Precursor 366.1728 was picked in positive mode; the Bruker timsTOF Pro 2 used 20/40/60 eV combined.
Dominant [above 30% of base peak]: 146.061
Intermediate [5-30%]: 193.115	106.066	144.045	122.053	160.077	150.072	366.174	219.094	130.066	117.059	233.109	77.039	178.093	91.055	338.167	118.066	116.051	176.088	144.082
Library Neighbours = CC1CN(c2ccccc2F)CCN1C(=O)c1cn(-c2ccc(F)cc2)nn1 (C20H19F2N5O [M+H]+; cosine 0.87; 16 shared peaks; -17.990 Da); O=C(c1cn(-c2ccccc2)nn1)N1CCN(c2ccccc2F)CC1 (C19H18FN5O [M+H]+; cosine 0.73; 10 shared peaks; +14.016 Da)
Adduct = [M+H]+
Candidate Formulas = C20H20FN5O (+0.9 ppm), C9H22F3N7O5 (+5.7 ppm), C13H25FN5O4P (+7.4 ppm), C14H24F5NO4 (+8.1 ppm); 59 CHNOPSFCl formulas within 10 ppm
Formula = C20H20FN5O
Fragments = 193.115 C11H14FN2+, 150.072 C9H9FN+, 122.053 C8H7F+
Groups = amide; aniline nitrogen; benzene ring; piperazine; aryl fluoride
Smiles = CC1CN(c2cccc(F)c2)CCN1C(=O)c1cn(-c2ccccc2)nn1
Name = 4-(3-fluorophenyl)-2-methyl-1-(1-phenyl-1H-1,2,3-triazole-4-carbonyl)piperazine
